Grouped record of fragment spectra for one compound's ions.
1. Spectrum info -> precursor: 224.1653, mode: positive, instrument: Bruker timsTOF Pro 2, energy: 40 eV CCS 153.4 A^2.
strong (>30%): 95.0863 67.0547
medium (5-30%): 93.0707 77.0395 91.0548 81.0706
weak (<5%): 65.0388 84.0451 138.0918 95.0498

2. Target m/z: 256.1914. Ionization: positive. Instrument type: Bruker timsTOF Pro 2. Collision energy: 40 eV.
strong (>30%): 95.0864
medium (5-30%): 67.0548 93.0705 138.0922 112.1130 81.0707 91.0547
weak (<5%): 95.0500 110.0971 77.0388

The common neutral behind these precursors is 255.1842 from 224.1653 as [M+H-CH3OH]+; 255.1841 from 256.1914 as [M+H]+.
1. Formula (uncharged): C14H25NO3
2. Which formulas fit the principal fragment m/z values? from the [M+H]+ precursor, 138.0922 C8H12NO+; 112.1130 C7H14N+; 95.0864 C7H11+; 93.0705 C7H9+; 67.0548 C5H7+
3. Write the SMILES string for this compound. COC1(CC(=O)NCC2(CO)CCCC2)CCC1
